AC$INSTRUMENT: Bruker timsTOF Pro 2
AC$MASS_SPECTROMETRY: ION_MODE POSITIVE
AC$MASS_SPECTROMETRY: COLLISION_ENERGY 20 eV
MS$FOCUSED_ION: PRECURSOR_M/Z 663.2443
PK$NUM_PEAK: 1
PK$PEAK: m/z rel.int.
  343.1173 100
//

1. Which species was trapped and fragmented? [2M+Na]+
2. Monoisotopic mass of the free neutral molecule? 320.1273
3. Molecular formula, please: C18H16N4O2
4. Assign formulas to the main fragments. 343.1173 C18H16N4NaO2+
